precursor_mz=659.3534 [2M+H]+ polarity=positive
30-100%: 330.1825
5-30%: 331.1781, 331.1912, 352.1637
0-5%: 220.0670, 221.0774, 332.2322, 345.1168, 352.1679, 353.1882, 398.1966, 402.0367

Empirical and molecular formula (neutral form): C18H23N3O3. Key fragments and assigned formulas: 330.1825 C18H24N3O3+. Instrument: Bruker timsTOF Pro 2. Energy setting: 20 eV. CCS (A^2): 259.1.
